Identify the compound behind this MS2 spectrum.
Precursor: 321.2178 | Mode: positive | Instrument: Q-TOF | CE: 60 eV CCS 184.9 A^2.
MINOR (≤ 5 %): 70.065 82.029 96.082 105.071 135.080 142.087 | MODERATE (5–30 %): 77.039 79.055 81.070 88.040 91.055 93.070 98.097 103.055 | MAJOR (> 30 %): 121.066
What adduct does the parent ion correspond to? [M+H]+. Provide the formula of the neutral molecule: C18H28N2O3. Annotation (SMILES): C1CC(CO)CN(C(=O)NCc2ccc(OCCC)cc2C)C1.
